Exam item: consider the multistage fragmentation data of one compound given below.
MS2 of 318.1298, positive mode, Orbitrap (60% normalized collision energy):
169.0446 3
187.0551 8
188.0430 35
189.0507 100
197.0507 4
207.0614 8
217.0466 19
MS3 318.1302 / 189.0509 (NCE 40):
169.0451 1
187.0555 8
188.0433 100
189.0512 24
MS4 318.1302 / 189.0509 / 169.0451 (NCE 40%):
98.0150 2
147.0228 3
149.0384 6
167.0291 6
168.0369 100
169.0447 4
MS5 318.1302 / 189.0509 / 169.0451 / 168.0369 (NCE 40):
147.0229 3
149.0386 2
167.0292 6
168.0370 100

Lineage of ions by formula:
C18H18F2NO2+, minus C6H11NO2 gives C12H7F2+, minus FH gives C12H6F+, minus H gives C12H5F+
Question: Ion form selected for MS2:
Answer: [M+H]+
Question: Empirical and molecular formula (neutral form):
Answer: C18H17F2NO2
Question: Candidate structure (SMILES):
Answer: O=C(c1cccc(-c2c(F)cccc2F)c1)N1CCCC(O)C1
